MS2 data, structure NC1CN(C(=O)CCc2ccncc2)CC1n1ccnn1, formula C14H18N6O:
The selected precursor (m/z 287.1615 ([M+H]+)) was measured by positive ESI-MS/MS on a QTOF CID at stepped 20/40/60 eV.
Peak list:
77.040 = 3%, 78.035 = 2%, 83.061 = 6%, 85.077 = 4%, 106.066 = 76%, 126.103 = 12%, 134.061 = 12%, 203.119 = 14%, 259.156 = 5%, 287.162 = 100%
CCS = 159.3
